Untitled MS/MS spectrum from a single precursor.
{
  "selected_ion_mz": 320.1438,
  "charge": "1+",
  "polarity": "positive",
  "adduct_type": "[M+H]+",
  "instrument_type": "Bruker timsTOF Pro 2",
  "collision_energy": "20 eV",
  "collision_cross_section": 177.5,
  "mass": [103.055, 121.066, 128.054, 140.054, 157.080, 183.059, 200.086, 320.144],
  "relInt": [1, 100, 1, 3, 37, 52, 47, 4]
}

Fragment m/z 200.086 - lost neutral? C8H8O. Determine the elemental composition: C16H21N3O2S. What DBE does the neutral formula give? 8. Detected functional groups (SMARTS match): urea, furan, thiazole. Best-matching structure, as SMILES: CCc1nc(CCNC(=O)NC2CCCc3occc32)cs1. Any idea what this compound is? 3-[2-(2-ethyl-1,3-thiazol-4-yl)ethyl]-1-(4,5,6,7-tetrahydro-1-benzofuran-4-yl)urea.
